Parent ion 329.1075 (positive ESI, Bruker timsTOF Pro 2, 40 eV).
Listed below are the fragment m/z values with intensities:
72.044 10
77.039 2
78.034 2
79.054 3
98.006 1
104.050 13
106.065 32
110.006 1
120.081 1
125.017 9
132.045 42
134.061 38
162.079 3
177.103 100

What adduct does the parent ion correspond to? [M+H]+. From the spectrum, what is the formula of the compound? C16H16N4O2S. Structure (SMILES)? c1(-c2cccs2)noc(CNc2cccc(C(=O)N(C)C)c2)n1.
